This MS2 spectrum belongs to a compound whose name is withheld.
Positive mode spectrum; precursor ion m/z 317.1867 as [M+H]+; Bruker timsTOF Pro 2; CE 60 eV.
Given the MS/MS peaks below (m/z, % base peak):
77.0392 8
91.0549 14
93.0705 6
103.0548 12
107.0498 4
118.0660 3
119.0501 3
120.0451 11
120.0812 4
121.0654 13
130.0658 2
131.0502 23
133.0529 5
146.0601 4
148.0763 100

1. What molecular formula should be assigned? C18H24N2O3
2. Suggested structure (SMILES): O=C(C1NCCOc2ccccc21)N1CCC2(CCOCC2)C1
